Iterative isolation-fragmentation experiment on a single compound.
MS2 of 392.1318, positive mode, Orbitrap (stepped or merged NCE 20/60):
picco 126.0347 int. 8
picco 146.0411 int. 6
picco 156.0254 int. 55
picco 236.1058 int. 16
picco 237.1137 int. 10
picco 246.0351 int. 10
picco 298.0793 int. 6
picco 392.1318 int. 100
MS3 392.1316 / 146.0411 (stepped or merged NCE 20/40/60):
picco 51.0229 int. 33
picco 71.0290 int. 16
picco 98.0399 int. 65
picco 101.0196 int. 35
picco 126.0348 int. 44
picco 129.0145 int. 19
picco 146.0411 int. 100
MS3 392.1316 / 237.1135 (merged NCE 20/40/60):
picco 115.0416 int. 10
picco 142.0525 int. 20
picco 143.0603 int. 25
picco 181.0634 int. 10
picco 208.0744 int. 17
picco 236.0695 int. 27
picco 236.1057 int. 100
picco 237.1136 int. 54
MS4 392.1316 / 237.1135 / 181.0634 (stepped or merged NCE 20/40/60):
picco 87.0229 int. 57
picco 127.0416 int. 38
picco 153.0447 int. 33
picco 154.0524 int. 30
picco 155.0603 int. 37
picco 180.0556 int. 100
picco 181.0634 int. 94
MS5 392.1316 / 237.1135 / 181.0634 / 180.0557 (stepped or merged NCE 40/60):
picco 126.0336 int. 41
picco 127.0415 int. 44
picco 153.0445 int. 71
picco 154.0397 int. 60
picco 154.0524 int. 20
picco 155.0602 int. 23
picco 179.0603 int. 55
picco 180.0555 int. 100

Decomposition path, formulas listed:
C21H16F2N5O+, minus C7H3F2NO gives C14H13N4+
Ion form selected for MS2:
[M+H]+
Give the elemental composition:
C21H15F2N5O
Which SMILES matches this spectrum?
Nc1ccc(F)c(C(=O)c2c[nH]c3ncc(-c4cnc(C5CC5)nc4)cc23)c1F
